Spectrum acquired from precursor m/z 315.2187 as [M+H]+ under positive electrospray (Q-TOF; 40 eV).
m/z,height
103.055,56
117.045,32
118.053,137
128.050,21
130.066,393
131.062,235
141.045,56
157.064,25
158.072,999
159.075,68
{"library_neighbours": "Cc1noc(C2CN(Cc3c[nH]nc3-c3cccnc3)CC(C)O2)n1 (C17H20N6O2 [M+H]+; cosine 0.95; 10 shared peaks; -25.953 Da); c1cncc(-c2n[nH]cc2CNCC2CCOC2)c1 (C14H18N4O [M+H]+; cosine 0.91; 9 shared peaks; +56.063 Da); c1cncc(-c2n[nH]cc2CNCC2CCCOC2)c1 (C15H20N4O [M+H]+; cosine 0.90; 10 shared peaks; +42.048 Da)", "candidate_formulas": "C10H28ClFN8 (+1.5 ppm), C18H26N4O (+2.4 ppm), C16H31N2O2P (-2.8 ppm); 13 CHNOPSFCl formulas within 10 ppm", "formula": "C18H26N4O", "smiles": "CC(C)(C)C1OCCC1CNCc1c[nH]nc1-c1cccnc1"}
